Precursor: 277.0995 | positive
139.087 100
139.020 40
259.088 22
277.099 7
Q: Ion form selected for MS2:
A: [M+H]+
Q: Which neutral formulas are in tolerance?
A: C13H18ClFO3 (-2.3 ppm), C14H13FN2O3 (+4.4 ppm), C12H21O3PS (-9.7 ppm); 37 CHNOPSFCl formulas within 10 ppm
Q: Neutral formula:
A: C14H13FN2O3
Q: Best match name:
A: 2-fluoro-4-hydroxy-N-(2-methoxy-5-methylpyridin-3-yl)benzamide
Q: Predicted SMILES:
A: c1(F)cc(O)ccc1C(=O)Nc1cc(C)cnc1OC
Q: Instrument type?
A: Bruker timsTOF Pro 2
Q: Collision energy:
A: 20 eV
